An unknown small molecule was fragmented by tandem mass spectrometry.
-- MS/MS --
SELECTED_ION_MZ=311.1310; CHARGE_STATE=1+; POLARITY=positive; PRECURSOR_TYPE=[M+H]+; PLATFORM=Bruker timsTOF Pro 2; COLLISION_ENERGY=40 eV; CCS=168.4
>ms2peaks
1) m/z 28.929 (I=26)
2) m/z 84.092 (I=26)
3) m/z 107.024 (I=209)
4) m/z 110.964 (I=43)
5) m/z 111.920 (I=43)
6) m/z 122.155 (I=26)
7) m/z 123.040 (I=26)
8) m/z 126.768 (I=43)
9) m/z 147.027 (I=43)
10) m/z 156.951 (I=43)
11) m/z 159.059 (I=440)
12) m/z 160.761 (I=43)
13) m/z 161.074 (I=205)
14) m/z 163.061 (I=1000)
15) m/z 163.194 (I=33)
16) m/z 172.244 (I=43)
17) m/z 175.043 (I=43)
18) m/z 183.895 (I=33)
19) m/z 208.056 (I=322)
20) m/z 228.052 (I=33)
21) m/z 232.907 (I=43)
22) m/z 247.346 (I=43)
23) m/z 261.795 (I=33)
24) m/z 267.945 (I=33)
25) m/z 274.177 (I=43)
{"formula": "C17H15FN4O", "smiles": "Cc1noc2ncnc(N3CC=C(c4ccc(F)cc4)CC3)c12", "name": "4-(4-fluorophenyl)-1-{3-methyl-[1,2]oxazolo[5,4-d]pyrimidin-4-yl}-1,2,3,6-tetrahydropyridine"}
